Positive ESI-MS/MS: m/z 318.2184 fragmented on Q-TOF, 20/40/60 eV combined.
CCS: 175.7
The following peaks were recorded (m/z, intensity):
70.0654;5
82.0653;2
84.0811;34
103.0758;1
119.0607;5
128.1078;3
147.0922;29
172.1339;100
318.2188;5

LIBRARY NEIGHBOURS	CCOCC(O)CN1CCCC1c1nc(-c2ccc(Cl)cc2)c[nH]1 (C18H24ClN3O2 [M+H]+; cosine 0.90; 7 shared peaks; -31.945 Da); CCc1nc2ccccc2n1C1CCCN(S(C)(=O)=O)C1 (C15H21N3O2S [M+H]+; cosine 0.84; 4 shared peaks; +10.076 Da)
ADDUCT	[M+H]+
CANDIDATE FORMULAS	C15H28FN3O3 (-1.1 ppm), C18H27N3O2 (+2.5 ppm), C13H28ClN7 (+5.2 ppm), C11H24FN9O (+7.4 ppm), C13H25F2N7 (-8.9 ppm); 12 CHNOPSFCl formulas within 10 ppm
FORMULA	C18H27N3O2
FRAGMENTS	172.1339 C9H18NO2+, 147.0922 C9H11N2+, 119.0607 C7H7N2+, 84.0811 C5H10N+, 70.0654 C4H8N+
DIAGNOSTIC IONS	70.0654 = pyrrolinium (proline/pyrrolidine immonium)
SMILES	CCOCC(O)CN1CCCC1c1nc2ccccc2n1CC
NAME	1-ethoxy-3-[2-(1-ethyl-1H-1,3-benzodiazol-2-yl)pyrrolidin-1-yl]propan-2-ol
